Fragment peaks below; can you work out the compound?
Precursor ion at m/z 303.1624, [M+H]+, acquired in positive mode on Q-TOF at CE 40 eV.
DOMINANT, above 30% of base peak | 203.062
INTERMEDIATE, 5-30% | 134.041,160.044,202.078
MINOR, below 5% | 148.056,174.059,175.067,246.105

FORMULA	C16H19FN4O
GROUPS	amide; secondary amine; benzene ring; piperazine; pyrazole; aryl fluoride
SMILES	c1cc(-n2nc(C(=O)N3CCNC(C)C3)cc2C)ccc1F
